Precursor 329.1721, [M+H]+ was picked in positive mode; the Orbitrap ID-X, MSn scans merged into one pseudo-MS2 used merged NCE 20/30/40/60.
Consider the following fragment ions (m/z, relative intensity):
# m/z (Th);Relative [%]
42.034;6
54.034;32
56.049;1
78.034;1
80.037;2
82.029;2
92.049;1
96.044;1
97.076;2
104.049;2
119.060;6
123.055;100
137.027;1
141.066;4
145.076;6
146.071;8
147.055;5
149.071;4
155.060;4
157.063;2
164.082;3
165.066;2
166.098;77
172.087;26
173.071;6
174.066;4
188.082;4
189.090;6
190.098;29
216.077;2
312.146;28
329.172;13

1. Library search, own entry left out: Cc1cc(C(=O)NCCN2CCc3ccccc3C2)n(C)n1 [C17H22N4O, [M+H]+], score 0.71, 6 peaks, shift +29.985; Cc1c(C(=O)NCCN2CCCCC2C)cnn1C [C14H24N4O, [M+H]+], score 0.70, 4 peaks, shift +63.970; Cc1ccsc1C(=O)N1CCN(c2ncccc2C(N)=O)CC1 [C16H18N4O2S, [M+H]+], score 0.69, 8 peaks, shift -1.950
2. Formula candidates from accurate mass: C16H20N6O2 (+0.2 ppm), C11H21ClN10 (+2.8 ppm), C14H30FO3PS (+3.3 ppm); 22 CHNOPSFCl formulas within 5 ppm
3. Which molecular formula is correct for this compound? C16H20N6O2
4. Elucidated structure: Cc1cc(C(=O)N2CCN(c3ncccc3C(N)=O)CC2)n(C)n1
